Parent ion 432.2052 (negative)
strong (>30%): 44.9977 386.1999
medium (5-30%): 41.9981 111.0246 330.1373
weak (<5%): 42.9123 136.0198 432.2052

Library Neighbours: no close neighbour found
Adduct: [M+HCOO]-
Neutral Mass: 387.2071
Candidate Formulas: C20H26FN5O2 (-0.1 ppm), C17H30ClF4N3 (+1.4 ppm), C12H30FN7O4S (+1.5 ppm), C19H33NO5S (-2.4 ppm), C12H33N7O3S2 (-4.2 ppm); 29 CHNOPSFCl formulas within 5 ppm
Formula: C20H26FN5O2
Precursor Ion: C21H27FN5O4-
Diagnostic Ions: 41.9981 = cyanate
Rdbe: 10
Smiles: CC1(C)CC(NC(=O)N2CCC(Cn3ccnn3)CC2)c2ccc(F)cc2O1
Instrument: Orbitrap ID-X
Collision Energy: stepped or merged NCE 15/20/60
